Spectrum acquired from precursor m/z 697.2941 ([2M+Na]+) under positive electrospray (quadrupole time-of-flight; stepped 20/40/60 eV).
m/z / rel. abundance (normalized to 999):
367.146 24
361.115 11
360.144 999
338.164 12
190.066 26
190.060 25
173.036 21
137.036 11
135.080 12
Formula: C18H19N5O2
Groups: amide; benzene ring; pyrazole
Smiles: c1(NC(=O)c2ccc(=O)n(C)n2)cc(-c2cc(C)c(C)cc2C)n[nH]1
